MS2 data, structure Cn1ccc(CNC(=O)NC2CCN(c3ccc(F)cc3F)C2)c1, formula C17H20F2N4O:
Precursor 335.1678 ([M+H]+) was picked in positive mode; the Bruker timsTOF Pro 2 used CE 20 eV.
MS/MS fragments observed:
-----
94.066, 1000 = C6H8N+
179.086, 77
182.078, 38 = C10H10F2N+
199.105, 246 = C10H13F2N2+
225.084, 88 = C11H11F2N2O+
254.110, 62 = C12H14F2N3O+
335.168, 53 = C17H21F2N4O+
-----
